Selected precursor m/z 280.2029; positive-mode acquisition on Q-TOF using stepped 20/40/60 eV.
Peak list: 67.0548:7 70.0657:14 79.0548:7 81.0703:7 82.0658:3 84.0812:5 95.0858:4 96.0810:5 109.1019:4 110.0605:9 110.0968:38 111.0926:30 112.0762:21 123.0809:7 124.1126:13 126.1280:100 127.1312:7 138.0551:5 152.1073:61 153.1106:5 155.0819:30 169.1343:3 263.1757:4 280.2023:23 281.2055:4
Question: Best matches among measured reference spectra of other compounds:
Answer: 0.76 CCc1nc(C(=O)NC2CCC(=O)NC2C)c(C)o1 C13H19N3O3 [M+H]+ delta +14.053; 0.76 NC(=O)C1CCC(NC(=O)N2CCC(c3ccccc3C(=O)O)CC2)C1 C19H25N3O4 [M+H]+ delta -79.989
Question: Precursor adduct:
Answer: [M+H]+
Question: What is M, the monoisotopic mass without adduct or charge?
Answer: 279.1947
Question: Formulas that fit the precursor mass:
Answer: C13H30NO3P (-2.5 ppm), C15H25N3O2 (+3.4 ppm), C10H26ClN7 (+6.5 ppm), C12H29N3O2S (-8.7 ppm), C10H23F2N7 (-9.6 ppm); 9 CHNOPSFCl formulas within 10 ppm
Question: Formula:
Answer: C15H25N3O2
Question: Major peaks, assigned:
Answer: 155.0819 C7H11N2O2+; 152.1073 C9H14NO+; 126.1280 C8H16N+; 111.0926 C6H11N2+; 110.0968 C7H12N+
Question: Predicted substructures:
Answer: amide, urea, piperidine
Question: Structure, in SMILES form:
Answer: NC(=O)CC1(CNC(=O)N2CCCC(C3CC3)C2)CC1
Question: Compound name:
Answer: N-{[1-(carbamoylmethyl)cyclopropyl]methyl}-3-cyclopropylpiperidine-1-carboxamide
